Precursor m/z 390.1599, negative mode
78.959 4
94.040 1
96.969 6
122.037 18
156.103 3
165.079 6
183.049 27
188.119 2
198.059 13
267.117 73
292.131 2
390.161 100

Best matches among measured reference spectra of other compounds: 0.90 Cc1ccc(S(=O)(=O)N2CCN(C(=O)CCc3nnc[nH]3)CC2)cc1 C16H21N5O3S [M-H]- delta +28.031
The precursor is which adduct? [M-H]-
Candidate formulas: C21H21F4N3 (0.0 ppm), C18H25N5O3S (-1.6 ppm), C19H26N3O4P (+2.8 ppm), C15H32ClFNO5P (-4.8 ppm); 100 CHNOPSFCl formulas within 10 ppm
Q: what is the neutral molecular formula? C18H25N5O3S
2D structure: CCCc1ccc(S(=O)(=O)N2CCN(C(=O)CCc3nnc[nH]3)CC2)cc1
Give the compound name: 1-[4-(4-propylbenzenesulfonyl)piperazin-1-yl]-3-(4H-1,2,4-triazol-3-yl)propan-1-one
Instrument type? Bruker timsTOF Pro 2
CE: 20/40/60 eV combined
CCS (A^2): 198.0
